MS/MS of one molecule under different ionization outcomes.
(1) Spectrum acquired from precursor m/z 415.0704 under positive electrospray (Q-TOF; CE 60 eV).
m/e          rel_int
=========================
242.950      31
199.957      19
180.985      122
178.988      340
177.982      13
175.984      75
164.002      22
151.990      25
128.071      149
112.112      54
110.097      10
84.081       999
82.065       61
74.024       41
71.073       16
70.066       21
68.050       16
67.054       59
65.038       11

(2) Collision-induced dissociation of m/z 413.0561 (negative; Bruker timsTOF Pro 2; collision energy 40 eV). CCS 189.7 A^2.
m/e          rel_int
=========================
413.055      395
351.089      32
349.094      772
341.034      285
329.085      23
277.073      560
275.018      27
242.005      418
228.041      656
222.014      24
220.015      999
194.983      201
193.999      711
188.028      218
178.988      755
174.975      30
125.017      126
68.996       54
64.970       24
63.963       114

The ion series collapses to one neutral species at 414.0631 from 415.0704 as [M+H]+; 414.0634 from 413.0561 as [M-H]-.
Q: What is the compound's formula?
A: C15H18ClF3N2O4S
Q: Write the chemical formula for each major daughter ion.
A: from the [M+H]+ precursor, 178.988 C7H3ClF3+; 128.071 C6H10NO2+; 84.081 C5H10N+; 82.065 C5H8N+; 67.054 C5H7+
Q: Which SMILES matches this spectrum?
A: C1CN(C(=O)OCC)CCC1NS(=O)(=O)c1ccc(Cl)cc1C(F)(F)F
Q: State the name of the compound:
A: ethyl 4-[4-chloro-2-(trifluoromethyl)benzenesulfonamido]piperidine-1-carboxylate
